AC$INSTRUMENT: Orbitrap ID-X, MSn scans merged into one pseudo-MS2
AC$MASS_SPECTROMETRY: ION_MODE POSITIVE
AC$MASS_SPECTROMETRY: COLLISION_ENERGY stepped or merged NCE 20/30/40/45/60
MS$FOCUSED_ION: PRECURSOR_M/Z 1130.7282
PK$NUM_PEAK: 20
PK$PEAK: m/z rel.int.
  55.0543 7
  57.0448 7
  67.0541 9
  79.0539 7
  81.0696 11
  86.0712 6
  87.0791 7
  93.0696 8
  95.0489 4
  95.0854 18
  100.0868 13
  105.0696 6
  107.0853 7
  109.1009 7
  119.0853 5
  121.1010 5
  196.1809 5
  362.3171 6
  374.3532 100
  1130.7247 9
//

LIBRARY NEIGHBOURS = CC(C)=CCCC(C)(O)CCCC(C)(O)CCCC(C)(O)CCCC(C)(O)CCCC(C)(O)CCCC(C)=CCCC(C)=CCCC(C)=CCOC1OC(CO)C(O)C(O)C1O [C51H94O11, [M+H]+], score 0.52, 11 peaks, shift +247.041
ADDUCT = [M+H]+
NEUTRAL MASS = 1129.7237
FORMULA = C58H103N3O18
CLASS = Phenylpropanoids and polyketides > Macrolides and analogues
NP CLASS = Polyketides / Macrolides
GROUPS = carboxylic acid; ester; lactone; alcohol; guanidine
NAME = Guanidylfungin A
SMILES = CN=C(N)NCCCCCC=C(C)CC(C)C1OC(=O)C(C)C(O)C=CC(C)C(O)CC(O)C(C)C(O)CCC(C)C(O)CC2(O)OC(CC(OC(=O)CC(=O)O)CC(O)CC(O)C(C)C(O)C(C)=CCCC1C)CC(O)C2O
REPORTED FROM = Streptomyces hygroscopicus
